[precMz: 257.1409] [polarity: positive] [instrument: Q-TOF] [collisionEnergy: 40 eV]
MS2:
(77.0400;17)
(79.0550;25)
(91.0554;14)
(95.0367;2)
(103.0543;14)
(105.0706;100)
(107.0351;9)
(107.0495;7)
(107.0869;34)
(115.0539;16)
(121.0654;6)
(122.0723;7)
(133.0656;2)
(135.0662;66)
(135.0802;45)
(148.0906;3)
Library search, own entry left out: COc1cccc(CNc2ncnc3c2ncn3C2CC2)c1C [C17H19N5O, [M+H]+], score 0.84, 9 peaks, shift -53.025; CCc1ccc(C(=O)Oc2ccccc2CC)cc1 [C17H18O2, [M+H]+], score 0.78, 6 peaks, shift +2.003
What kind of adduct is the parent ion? [M+H]+
Suggest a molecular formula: C14H16N4O
Parent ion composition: C14H17N4O+
Annotate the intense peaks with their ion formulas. 135.0802 C9H11O+, 135.0662 C6H7N4+, 107.0869 C8H11+, 105.0706 C8H9+, 79.0550 C6H7+
2D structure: Cc1cc(OCCCn2cnc(C#N)n2)ccc1C
